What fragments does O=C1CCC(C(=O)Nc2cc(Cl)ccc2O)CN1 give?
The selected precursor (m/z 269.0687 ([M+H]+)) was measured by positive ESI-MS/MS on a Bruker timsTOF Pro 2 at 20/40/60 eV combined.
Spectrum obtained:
70.067; 14.0 <C4H8N+> | 98.061; 100.0 <C5H8NO+> | 114.011; 16.8 <C5H5ClN+> | 126.055; 47.9 <C6H8NO2+> | 142.007; 11.3 <C6H5ClNO+> | 144.022; 22.2 <C6H7ClNO+> | 198.033; 10.4 <C9H9ClNO2+> | 222.032; 18.4 <C11H9ClNO2+> | 234.031; 6.6 <C12H9ClNO2+> | 240.043; 45.1 <C11H11ClNO3+> | 252.044; 8.5 <C12H11ClNO3+> | 269.069; 51.8 <C12H14ClN2O3+>
